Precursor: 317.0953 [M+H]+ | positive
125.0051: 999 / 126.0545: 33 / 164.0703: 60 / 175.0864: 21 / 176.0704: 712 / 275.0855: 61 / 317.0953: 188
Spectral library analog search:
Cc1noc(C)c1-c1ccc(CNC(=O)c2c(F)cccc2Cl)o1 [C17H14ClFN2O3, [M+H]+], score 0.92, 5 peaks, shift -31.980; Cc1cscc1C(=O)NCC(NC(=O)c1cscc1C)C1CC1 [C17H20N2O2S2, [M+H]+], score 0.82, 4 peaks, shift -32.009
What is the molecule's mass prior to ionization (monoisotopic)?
316.0882
Candidate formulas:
C16H16N2O3S (-0.4 ppm), C11H17ClN6OS (+2.3 ppm), C9H13FN8O2S (+4.4 ppm); 34 CHNOPSFCl formulas within 5 ppm
Elemental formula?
C16H16N2O3S
Fragment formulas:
275.0855 C14H15N2O2S+, 176.0704 C10H10NO2+, 164.0703 C9H10NO2+, 126.0545 C6H8NO2+, 125.0051 C6H5OS+
Notes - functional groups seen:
amide, furan, thiophene
2D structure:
c1(C)csc(C(=O)NCc2ccc(-c3c(C)noc3C)o2)c1
Which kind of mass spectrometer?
Orbitrap ID-X
Which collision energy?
NCE 15
